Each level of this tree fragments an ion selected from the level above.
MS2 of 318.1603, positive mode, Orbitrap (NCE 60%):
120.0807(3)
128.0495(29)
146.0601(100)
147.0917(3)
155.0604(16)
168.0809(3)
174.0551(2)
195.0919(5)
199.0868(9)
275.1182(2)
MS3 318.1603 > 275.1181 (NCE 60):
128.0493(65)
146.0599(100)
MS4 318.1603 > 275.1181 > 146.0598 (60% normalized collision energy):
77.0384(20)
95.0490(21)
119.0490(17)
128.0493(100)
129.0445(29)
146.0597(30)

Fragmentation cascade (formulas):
C20H20N3O+ -(C2H5N)-> C18H15N2O+ -(C9H7N)-> C9H8NO+
{"adduct": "[M+H]+", "formula": "C20H19N3O", "smiles": "c1cccc2ccc(C(=O)N3CCN(c4ccccc4)CC3)nc12"}
